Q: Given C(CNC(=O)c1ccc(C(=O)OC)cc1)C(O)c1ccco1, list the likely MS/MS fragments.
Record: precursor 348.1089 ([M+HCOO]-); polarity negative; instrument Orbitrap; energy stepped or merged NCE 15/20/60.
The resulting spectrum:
Tall, above 30% of base peak: m/z 302.1021
Medium, 5-30%: m/z 41.9980,44.9976,178.0500
Short, below 5%: m/z 67.0183,234.0760
